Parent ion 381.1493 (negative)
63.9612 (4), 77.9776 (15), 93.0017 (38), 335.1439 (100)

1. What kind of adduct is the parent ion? [M+HCOO]-
2. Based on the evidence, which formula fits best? C17H24N2O3S
3. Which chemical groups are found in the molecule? sulfone, urea, benzene ring, pyrrolidine
4. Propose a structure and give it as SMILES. CS(=O)(=O)CCNC(=O)N1CC(c2ccccc2)C2(CCC2)C1
5. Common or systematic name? N-(2-methanesulfonylethyl)-8-phenyl-6-azaspiro[3.4]octane-6-carboxamide
6. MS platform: Bruker timsTOF Pro 2
7. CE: stepped 20/40/60 eV
8. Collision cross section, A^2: 193.3
